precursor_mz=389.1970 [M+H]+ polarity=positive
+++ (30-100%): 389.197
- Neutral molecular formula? C23H24N4O2
- RDBE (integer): 14
- Instrument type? Orbitrap ID-X
- Collision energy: NCE 20
